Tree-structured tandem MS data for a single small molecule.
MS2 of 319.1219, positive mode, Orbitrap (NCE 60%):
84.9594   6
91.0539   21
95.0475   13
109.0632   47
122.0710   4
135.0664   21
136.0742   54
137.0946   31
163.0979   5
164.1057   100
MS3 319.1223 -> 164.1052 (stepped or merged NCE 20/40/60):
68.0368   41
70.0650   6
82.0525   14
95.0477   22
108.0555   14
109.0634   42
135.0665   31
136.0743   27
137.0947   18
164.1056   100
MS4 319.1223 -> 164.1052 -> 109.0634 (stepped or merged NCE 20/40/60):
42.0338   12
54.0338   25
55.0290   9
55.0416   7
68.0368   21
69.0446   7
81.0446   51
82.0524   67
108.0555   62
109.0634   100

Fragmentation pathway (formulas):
C15H19N4O2S+ -(C7H7O2S)-> C8H12N4+ -(C3H5N)-> C5H7N3+
ADDUCT	[M+H]+
FORMULA	C15H18N4O2S
SMILES	O=S(=O)(Cc1ccccc1)Nc1cnc(N2CCCC2)nc1
